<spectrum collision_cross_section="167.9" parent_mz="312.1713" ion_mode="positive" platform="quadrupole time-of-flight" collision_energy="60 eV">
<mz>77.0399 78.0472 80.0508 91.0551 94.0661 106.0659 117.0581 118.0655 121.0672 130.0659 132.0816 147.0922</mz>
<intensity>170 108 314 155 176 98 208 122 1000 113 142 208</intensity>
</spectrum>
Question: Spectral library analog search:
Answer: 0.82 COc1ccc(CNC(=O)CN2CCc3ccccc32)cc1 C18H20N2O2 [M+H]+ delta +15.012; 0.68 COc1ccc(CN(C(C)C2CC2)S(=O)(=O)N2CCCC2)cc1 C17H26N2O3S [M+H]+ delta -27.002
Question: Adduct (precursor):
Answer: [M+H]+
Question: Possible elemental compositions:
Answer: C18H21N3O2 (+2.1 ppm), C16H26NO3P (-3.2 ppm), C11H26FN5S2 (+8.5 ppm); 26 CHNOPSFCl formulas within 10 ppm
Question: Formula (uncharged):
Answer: C18H21N3O2
Question: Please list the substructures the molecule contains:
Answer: methoxy; urea; benzene ring; pyridine; pyrrolidine
Question: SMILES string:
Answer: COc1ccc(CNC(=O)N2CCCC2c2cccnc2)cc1
